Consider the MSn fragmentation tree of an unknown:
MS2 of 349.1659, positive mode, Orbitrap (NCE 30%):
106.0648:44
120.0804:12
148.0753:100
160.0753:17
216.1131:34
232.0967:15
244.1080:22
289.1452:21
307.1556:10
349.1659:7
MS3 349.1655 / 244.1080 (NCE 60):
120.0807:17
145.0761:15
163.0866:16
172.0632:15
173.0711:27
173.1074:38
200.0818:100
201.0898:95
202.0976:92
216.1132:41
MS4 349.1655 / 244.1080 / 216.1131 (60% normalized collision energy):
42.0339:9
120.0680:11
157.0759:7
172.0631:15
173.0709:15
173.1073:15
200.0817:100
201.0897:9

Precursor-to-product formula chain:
C20H21N4O2+, minus C7H7N gives C13H14N3O2+, minus CO gives C12H14N3O+
- Determine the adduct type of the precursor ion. [M+H]+
- Which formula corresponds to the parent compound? C20H20N4O2
- Putative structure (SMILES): CN(C)c1cccc(-c2nc(C3CC(=O)N(c4ccccc4)C3)no2)c1
- Annotated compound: 4-{5-[3-(dimethylamino)phenyl]-1,2,4-oxadiazol-3-yl}-1-phenylpyrrolidin-2-one
